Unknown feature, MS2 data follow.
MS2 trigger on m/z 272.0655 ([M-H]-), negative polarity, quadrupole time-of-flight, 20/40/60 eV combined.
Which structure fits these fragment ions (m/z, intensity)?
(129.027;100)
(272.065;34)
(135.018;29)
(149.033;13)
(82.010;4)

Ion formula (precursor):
C11H9F3N3O2-
Which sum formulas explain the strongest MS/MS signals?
149.033 C5H4F3N2-, 135.018 C4H2F3N2-, 129.027 C5H3F2N2-
So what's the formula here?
C11H10F3N3O2
Structure, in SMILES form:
O=C(Cn1ccc(C(F)(F)F)n1)NCc1ccco1
